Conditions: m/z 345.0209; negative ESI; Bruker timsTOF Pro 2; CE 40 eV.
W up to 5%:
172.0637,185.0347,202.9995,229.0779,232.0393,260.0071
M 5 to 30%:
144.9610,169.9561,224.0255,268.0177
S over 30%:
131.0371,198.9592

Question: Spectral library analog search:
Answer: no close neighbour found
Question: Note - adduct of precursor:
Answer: [M-H]-
Question: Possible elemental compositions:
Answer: C10H17Cl2F4O2P (+0.7 ppm), C9H11F4N4O2PS (+1.5 ppm), C17H12Cl2N2O2 (+1.7 ppm), C9H16F5O2PS2 (+9.3 ppm); 144 CHNOPSFCl formulas within 10 ppm
Question: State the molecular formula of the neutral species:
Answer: C17H12Cl2N2O2
Question: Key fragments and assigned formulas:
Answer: 202.9995 C10H4ClN2O-, 185.0347 C10H5N2O2-, 172.0637 C10H8N2O-, 169.9561 C7H2Cl2N-, 144.9610 C6H3Cl2-
Question: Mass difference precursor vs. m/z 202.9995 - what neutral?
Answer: C7H7ClO
Question: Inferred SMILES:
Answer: Cc1noc(-c2ccccc2)c1NC(=O)c1ccc(Cl)cc1Cl
